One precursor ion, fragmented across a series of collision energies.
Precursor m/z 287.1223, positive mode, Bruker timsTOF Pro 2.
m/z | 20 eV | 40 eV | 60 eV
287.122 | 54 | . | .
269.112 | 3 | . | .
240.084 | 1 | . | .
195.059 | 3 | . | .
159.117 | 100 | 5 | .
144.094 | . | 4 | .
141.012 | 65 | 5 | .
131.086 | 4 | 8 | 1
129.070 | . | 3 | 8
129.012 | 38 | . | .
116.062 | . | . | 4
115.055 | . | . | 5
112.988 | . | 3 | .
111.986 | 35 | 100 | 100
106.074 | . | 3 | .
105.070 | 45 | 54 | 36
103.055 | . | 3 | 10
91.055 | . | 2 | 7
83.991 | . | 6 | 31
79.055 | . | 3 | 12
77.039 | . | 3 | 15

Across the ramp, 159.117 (C12H15+) is the base peak at the low end and 111.986 (C4H2NOS+) at the high end.
Precursor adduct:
[M+H]+
Fragment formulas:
159.117 C12H15+, 141.012 C5H5N2OS+, 129.012 C4H5N2OS+, 111.986 C4H2NOS+, 105.070 C8H9+, 83.991 C3H2NS+, 79.055 C6H7+, 77.039 C6H5+
Neutral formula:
C16H18N2OS
Proposed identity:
4-{2-[(4-methylphenyl)methyl]pyrrolidine-1-carbonyl}-1,3-thiazole
Enter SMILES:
Cc1ccc(CC2CCCN2C(=O)c2cscn2)cc1
